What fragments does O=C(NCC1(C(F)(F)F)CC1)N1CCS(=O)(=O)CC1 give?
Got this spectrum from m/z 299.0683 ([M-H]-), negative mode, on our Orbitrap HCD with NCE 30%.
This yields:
41.9983 2
63.9623 43
64.9701 8
70.0661 5
134.0284 100
180.0647 4
181.0599 6
207.0756 11
